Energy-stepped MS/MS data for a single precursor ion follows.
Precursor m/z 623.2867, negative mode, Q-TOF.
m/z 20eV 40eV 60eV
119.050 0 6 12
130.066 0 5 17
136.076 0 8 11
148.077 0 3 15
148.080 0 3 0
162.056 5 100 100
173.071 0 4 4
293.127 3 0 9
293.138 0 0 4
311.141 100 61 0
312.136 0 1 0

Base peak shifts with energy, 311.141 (C18H19N2O3-) first, then 162.056 (C9H8NO2-) at the top of the ramp.
{"adduct": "[2M-H]-", "formula": "C18H20N2O3", "smiles": "O=C(NCCc1cccc(O)c1)NC1c2ccccc2CC1O"}
